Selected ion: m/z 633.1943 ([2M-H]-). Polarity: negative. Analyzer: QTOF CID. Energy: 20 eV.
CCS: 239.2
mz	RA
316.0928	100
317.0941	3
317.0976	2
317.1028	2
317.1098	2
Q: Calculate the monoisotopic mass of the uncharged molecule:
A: 317.1012
Q: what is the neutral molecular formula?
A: C15H15N3O5
Q: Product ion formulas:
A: 316.0928 C15H14N3O5-
